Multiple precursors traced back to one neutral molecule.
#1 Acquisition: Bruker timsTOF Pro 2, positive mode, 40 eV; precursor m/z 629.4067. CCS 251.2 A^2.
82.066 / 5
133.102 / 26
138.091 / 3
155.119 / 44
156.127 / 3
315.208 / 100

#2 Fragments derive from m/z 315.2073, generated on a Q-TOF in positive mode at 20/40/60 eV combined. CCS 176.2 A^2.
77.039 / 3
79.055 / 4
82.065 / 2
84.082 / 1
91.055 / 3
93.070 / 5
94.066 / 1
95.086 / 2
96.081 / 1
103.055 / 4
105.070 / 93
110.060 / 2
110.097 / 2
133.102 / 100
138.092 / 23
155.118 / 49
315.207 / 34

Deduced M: 314.1997 from 629.4067 as [2M+H]+; 314.2000 from 315.2073 as [M+H]+.
1. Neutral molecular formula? C19H26N2O2
2. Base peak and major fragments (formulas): from the [2M+H]+ precursor, 315.208 C19H27N2O2+; 155.119 C8H15N2O+; 138.091 C8H12NO+; 133.102 C10H13+; 82.066 C5H8N+
3. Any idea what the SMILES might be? Cc1ccccc1C(C)(C)C(=O)NC1CCC(=O)NC12CCC2
